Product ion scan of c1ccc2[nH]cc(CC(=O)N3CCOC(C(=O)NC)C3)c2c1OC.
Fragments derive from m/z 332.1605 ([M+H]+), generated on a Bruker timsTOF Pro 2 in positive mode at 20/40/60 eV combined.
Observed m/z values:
INTENSE (above 30% of base peak): 130.0658 [C9H8N+]	145.0980 [C6H13N2O2+]	160.0763 [C10H10NO+]
MODERATE (5-30%): 77.0395 [C6H5+]	86.0610 [C4H8NO+]	103.0547	117.0580 [C8H7N+]	132.0813 [C9H10N+]	188.0714 [C11H10NO2+]	332.1614 [C17H22N3O4+]
FAINT (below 5%): 128.0497 [C9H6N+]
Collision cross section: 175.7
